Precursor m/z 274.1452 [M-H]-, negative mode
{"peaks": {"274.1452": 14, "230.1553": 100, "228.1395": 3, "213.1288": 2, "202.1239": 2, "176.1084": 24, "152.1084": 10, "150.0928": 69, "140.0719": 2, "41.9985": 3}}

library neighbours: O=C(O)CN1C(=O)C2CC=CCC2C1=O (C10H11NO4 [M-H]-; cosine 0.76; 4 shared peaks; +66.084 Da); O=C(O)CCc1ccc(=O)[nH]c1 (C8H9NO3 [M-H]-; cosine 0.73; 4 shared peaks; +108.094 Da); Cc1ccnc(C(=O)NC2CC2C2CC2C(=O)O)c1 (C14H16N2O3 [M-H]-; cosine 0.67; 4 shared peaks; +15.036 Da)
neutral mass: 275.1521
formula: C16H21NO3
fragments: 230.1553 C15H20NO-, 228.1395 C15H18NO-, 176.1084 C11H14NO-, 152.1084 C9H14NO-, 150.0928 C9H12NO-
smiles: O=C(O)C1CC=CC(NC(=O)C2CC3C=CC2CC3)C1
instrument: Orbitrap ID-X
collision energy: NCE 30%
